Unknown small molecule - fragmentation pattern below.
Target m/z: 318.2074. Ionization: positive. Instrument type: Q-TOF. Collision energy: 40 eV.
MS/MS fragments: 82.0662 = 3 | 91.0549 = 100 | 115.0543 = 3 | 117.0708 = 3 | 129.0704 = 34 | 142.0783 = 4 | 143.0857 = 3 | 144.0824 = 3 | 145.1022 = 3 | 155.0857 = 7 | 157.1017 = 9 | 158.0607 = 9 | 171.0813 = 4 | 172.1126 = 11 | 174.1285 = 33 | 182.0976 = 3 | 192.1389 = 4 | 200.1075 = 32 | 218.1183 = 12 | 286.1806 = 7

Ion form [M+H]+; neutral M computed as 318.2074 - 1.0073 = 317.2001.
Filtering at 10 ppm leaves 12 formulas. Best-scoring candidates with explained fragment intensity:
C12H27N7OS +1.1 ppm, 44%
C19H27NO3 +3.2 ppm, 98%
C9H25F2N7O3 +4.5 ppm, 45%
C17H24FN5 -4.6 ppm, 88%
C12H24FN7O2 +8.1 ppm, 58%
Only C19H27NO3 explains m/z 218.1183, assigning it to C13H16NO2+; C17H24FN5 does not.
Fragment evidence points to C19H27NO3; deviation +3.2 ppm, 7 rings plus double bonds.
Going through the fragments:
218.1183 C13H16NO2+, loss of C6H12O
200.1075 C13H14NO+, loss of C6H14O2
174.1285 C12H16N+, loss of C7H12O3
129.0704 C10H9+, loss of C9H19NO3
91.0549 C7H7+, loss of C12H21NO3
We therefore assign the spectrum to N1(C(=O)CC2(OC)CCC2)CCCC(CO)(c2ccccc2)C1, a compound of formula C19H27NO3.
